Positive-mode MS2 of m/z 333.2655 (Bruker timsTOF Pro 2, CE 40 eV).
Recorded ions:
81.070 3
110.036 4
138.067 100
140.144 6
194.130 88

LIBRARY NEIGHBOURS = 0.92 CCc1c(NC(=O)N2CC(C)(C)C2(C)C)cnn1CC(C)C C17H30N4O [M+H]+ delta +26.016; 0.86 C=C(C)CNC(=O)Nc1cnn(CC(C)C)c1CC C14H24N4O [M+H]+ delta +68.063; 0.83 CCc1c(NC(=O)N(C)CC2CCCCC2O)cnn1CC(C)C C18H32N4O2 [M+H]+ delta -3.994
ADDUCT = [M+H]+
FORMULA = C19H32N4O
FRAGMENTS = 194.130 C10H16N3O+, 140.144 C9H18N+, 138.067 C6H8N3O+, 81.070 C6H9+
SMILES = CCc1c(NC(=O)N2CCC(C)C3(CCC3)C2)cnn1CC(C)C
